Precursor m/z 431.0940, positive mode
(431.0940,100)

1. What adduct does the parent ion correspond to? [M+H]+
2. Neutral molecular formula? C20H19ClN4O3S
3. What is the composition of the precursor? C20H20ClN4O3S+
4. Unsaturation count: 13
5. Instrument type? Orbitrap ID-X
6. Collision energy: 20% (normalized)
